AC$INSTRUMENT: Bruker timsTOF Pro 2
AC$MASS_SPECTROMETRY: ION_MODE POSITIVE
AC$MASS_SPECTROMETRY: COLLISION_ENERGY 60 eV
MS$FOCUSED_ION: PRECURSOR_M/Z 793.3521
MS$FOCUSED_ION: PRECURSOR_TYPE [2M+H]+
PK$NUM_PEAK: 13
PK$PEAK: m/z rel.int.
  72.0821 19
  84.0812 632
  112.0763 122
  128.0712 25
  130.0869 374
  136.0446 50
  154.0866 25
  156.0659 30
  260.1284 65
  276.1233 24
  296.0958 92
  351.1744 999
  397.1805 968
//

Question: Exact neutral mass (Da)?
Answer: 396.1719
Question: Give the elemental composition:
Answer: C19H28N2O5S
Question: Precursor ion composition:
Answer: C38H57N4O10S2+
Question: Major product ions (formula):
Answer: 296.0958 C14H18NO4S+, 260.1284 C15H18NO3+, 156.0659 C7H10NO3+, 136.0446 C4H10NO2S+, 130.0869 C6H12NO2+, 112.0763 C6H10NO+, 84.0812 C5H10N+
Question: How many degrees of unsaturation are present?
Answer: 7
Question: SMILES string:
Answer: CCN(CC)S(=O)(=O)c1ccc(CCC(=O)N2CCC(C)(C(=O)O)C2)cc1
Question: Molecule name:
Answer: 1-{3-[4-(diethylsulfamoyl)phenyl]propanoyl}-3-methylpyrrolidine-3-carboxylic acid
